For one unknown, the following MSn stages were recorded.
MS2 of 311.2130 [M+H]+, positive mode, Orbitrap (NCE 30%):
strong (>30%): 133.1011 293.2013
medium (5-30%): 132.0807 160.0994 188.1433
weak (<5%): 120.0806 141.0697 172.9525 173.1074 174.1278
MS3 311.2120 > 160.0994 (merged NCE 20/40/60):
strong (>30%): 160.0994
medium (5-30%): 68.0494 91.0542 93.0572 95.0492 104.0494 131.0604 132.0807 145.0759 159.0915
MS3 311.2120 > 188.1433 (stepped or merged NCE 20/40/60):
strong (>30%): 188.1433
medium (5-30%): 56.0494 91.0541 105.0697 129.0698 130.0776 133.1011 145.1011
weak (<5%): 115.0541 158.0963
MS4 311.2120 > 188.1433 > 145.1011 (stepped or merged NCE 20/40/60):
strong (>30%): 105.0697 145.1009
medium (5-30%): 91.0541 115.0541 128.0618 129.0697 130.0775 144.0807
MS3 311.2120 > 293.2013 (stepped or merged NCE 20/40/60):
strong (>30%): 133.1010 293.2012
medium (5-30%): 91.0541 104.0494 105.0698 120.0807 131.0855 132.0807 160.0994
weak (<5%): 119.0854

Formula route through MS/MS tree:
C20H27N2O+ -(C10H15O)-> C10H12N2+
C20H27N2O+ -(C7H9NO)-> C13H18N+ -(C2H5N)-> C11H13+
C20H27N2O+ -(H2O)-> C20H25N2+
formula: C20H26N2O
smiles: Cc1ccc(C(O)CN2CCN(c3ccccc3)CC2)c(C)c1
name: 1-(2,4-DIMETHYLPHENYL)-2-(4-PHENYLPIPERAZIN-1-YL)ETHAN-1-OL
